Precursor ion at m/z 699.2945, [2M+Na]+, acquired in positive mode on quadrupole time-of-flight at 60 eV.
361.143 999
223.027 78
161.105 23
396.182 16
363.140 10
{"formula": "C14H22N6O2S", "smiles": "CCc1nn(C)c(CC)c1S(=O)(=O)NC1CCCn2ncnc21"}
